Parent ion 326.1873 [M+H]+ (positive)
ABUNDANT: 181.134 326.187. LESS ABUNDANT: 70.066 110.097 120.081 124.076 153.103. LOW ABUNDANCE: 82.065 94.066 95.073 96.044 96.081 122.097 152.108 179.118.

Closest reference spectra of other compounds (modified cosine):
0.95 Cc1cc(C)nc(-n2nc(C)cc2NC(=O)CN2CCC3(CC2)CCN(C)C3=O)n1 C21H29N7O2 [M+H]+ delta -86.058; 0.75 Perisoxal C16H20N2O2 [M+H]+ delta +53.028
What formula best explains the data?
C19H23N3O2
Degrees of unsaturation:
10
Predicted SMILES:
CN1CCC2(CCN(Cc3cc(-c4ccccc4)on3)CC2)C1=O
What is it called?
2-methyl-8-[(5-phenyl-1,2-oxazol-3-yl)methyl]-2,8-diazaspiro[4.5]decan-1-one
Instrument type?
Bruker timsTOF Pro 2
Energy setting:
stepped 20/40/60 eV
Collision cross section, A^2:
182.5
